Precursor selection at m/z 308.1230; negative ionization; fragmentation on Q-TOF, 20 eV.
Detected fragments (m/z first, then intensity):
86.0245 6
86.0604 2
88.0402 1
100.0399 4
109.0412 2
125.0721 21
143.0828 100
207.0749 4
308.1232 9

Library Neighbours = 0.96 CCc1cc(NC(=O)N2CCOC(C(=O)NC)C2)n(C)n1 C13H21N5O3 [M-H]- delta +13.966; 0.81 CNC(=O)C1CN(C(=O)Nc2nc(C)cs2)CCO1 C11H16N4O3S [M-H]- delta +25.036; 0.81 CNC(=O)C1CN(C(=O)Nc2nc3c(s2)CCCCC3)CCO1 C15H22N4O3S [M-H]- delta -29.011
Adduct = [M-H]-
Neutral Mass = 309.1300
Formula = C12H18F3N3O3
Fragments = 143.0828 C6H11N2O2-; 125.0721 C6H9N2O-; 86.0245 C3H4NO2-
Smiles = CNC(=O)C1CN(C(=O)NCC2(C(F)(F)F)CC2)CCO1
Name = N2-methyl-N4-{[1-(trifluoromethyl)cyclopropyl]methyl}morpholine-2,4-dicarboxamide
